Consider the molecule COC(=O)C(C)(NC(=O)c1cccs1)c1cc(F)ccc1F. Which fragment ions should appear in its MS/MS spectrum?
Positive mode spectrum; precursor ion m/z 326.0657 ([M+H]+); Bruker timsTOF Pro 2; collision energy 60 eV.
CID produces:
```
#1 82.9960 , 9
#2 110.9906 , 100
#3 119.0297 , 6 C8H4F+
#4 139.0361 , 6 C8H5F2+
```
CCS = 165.5
